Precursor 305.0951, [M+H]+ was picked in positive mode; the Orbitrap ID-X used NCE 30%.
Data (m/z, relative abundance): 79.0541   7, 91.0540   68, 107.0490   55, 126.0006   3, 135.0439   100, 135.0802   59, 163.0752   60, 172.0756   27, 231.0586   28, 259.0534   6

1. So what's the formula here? C15H16N2O3S
2. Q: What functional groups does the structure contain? ester; thioether; benzene ring; pyrimidine
3. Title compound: ETHYL 2-[(4-HYDROXY-6-METHYLPYRIMIDIN-2-YL)SULFANYL]-2-PHENYLACETATE
4. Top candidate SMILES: CCOC(=O)C(Sc1nc(=O)cc(C)[nH]1)c1ccccc1
